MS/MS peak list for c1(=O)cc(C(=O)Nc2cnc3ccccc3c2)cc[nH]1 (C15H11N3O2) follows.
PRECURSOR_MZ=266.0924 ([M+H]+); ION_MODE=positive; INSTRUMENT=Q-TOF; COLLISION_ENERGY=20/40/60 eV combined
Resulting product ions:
266.094:100 117.058:28 171.056:25 144.069:8 146.061:8 145.076:5 116.050:5
